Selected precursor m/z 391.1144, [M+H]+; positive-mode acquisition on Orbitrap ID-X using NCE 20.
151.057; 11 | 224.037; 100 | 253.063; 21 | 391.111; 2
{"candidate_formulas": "C19H22N2O3S2 (-0.2 ppm), C13H15N10O3P (+1.3 ppm), C13H19ClF4N4O3 (-2.7 ppm), C15H22ClF3O6 (+3.6 ppm), C17H27O4PS2 (-4.4 ppm); 85 CHNOPSFCl formulas within 5 ppm", "formula": "C19H22N2O3S2", "fragments": "253.063 C11H13N2O3S+, 224.037 C10H10NO3S+, 151.057 C9H11S+", "rdbe": "10", "smiles": "O=C1CCCN1c1ccc(S(=O)(=O)NCc2csc3c2CCCC3)cc1"}
